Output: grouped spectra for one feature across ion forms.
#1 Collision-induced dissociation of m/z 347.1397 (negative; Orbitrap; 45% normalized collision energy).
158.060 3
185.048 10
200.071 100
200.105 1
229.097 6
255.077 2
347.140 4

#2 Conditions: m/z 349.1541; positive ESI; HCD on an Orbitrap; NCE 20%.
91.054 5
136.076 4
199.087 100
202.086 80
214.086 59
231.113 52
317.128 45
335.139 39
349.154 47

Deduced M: 348.1470 from 347.1397 as [M-H]-; 348.1468 from 349.1541 as [M+H]+.
Deduce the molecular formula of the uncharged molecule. C21H20N2O3. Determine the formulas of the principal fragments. from the [M+H]+ precursor, 317.128 C20H17N2O2+; 231.113 C13H15N2O2+; 214.086 C13H12NO2+; 202.086 C12H12NO2+; 199.087 C12H11N2O+. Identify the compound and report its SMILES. COC(=O)c1ccc2[nH]c3c(c2c1)CCN(C(=O)Cc1ccccc1)C3.
